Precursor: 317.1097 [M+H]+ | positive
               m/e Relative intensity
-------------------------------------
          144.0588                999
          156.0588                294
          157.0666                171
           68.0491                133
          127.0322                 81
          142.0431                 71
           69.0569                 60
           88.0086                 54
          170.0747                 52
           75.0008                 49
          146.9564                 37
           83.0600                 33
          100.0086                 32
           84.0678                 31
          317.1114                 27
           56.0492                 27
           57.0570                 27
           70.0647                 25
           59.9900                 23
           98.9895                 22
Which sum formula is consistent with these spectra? C12H20N4O2S2. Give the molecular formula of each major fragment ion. 157.0666 C6H11N3S+, 156.0588 C6H10N3S+, 144.0588 C5H10N3S+. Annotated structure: CC(C)c1nnc(N2CCN(S(=O)(=O)C3CC3)CC2)s1. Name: 1-(cyclopropanesulfonyl)-4-[5-(propan-2-yl)-1,3,4-thiadiazol-2-yl]piperazine. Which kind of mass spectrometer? Orbitrap ID-X. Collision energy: 60% (normalized).
